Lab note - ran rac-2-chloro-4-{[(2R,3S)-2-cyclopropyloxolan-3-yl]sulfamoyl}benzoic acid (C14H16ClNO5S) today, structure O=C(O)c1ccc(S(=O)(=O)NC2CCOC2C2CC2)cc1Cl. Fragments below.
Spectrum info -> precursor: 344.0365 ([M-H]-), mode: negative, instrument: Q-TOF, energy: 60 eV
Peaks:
s 30-100% | 264.072,153.998,140.995,94.996,90.034,63.962
w 0-5% | 280.067,244.996,37.009
Collision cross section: 194.7
